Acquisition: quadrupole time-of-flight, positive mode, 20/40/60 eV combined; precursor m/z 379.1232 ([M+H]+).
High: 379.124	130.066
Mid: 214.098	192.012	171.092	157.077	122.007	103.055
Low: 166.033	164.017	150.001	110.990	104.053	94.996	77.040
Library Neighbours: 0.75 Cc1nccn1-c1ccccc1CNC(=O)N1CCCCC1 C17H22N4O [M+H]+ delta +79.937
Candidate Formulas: C20H18N4O2S (+2.3 ppm), C23H20FO2P (-6.8 ppm), C13H23N4O5PS (+8.6 ppm), C11H28Cl2N6S2 (-9.2 ppm), C10H13F3N10O3 (+9.3 ppm); 144 CHNOPSFCl formulas within 10 ppm
Formula: C20H18N4O2S
Diagnostic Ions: 77.040 = phenyl
Smiles: Cc1oc(-c2cccs2)nc1C(=O)NCc1ccccc1-n1ccnc1C
